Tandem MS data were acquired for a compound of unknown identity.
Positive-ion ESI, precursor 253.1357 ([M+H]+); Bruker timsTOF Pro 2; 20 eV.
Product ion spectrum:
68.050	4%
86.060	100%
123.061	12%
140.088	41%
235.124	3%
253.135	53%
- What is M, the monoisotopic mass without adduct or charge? 252.1274
- Give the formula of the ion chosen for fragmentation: C13H18FN2O2+
- Major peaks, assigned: 140.088 C8H11FN+; 123.061 C8H8F+; 86.060 C4H8NO+
- Which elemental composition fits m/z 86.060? C4H8NO+
- Which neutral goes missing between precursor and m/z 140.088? C5H7NO2
- Predicted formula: C13H17FN2O2
- Determine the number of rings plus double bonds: 6
- Substructures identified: amide, alcohol, secondary amine, benzene ring, pyrrolidine, aryl fluoride
- Structural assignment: O=C(NCCc1ccccc1F)C1CC(O)CN1
